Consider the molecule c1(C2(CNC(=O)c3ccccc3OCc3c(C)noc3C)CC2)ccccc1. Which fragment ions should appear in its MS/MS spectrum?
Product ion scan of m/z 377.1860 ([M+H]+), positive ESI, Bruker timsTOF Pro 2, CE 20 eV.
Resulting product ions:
68.050:98[C4H6N+] 110.060:999[C6H8NO+] 121.029:33[C7H5O2+] 148.113:255[C10H14N+] 240.140:28[C16H18NO+] 257.165:105[C16H21N2O+] 268.134:434[C17H18NO2+] 377.186:73[C23H25N2O3+]
